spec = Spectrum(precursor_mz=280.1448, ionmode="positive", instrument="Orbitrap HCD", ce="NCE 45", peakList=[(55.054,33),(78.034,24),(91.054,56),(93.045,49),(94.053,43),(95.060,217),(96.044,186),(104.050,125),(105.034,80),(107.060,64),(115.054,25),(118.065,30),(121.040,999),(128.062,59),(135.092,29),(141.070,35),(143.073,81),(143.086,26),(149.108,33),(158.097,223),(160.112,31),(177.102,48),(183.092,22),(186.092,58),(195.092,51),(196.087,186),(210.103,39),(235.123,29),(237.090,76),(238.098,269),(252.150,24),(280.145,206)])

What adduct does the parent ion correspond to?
[M+H]+
Exact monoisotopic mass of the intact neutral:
279.1372
Formulas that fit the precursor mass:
C17H17N3O (+1.3 ppm), C7H15F2N9O (+2.7 ppm), C9H21N5O3S (+3.6 ppm); 7 CHNOPSFCl formulas within 5 ppm
Which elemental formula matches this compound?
C17H17N3O
Product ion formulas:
238.098 C14H12N3O+, 237.090 C14H11N3O+, 121.040 C6H5N2O+, 107.060 C6H7N2+, 95.060 C5H7N2+
Neutral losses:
C3H6 (propene) to 238.098
What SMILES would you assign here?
c1ccnc(-n2[nH]c(-c3ccccc3)c(CCC)c2=O)c1
